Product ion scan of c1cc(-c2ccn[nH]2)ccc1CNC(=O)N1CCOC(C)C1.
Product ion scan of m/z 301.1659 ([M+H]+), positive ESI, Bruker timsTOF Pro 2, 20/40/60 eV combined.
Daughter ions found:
short (<5%):
103.055 200.082 [C11H10N3O+]
medium (5-30%):
102.092 [C5H12NO+] 127.055 145.076 [C9H9N2+] 301.166 [C16H21N4O2+]
tall (>30%):
128.064 157.076 [C10H9N2+]
